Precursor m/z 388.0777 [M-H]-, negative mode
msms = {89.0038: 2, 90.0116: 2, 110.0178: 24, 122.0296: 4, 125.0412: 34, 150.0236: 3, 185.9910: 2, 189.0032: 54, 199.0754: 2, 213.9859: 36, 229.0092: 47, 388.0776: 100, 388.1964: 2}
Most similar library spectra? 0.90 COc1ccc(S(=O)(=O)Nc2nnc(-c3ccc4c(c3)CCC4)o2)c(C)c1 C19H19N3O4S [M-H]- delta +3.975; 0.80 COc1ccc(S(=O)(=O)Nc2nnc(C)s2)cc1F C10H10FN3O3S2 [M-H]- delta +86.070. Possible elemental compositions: C18H16FN3O4S (+1.1 ppm), C11H24N3O6PS2 (+1.4 ppm), C15H17F2N3O5S (-1.9 ppm), C23H13F2NO3 (-3.5 ppm), C14H26ClFNO2PS2 (+8.9 ppm); 161 CHNOPSFCl formulas within 10 ppm. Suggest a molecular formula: C18H16FN3O4S. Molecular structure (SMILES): COc1cc(S(=O)(=O)Nc2nnc(-c3ccc4c(c3)CCC4)o2)ccc1F. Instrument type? Bruker timsTOF Pro 2. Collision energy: stepped 20/40/60 eV. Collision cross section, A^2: 196.1.
